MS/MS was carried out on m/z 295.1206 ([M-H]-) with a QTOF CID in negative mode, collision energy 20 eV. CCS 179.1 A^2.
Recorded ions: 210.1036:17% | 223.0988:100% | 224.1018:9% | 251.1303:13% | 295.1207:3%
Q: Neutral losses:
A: CO2 (carbon dioxide) to 251.1303
Q: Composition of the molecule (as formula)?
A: C16H16N4O2
Q: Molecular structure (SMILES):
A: c1(-n2cc(C(=O)O)c(-c3cn(CC)nc3C)n2)ccccc1
Q: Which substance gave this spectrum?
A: 1'-ethyl-3'-methyl-1-phenyl-1H,1'H-[3,4'-bipyrazole]-4-carboxylic acid
